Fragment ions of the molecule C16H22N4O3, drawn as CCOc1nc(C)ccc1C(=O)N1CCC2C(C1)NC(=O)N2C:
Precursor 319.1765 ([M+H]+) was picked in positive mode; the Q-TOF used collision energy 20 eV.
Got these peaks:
{"mz": [136.0399,156.1139,164.0711,184.1449,291.1458,319.1770],
 "RelativeIntensity": [548,83,999,34,428,926]}
CCS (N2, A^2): 171.0
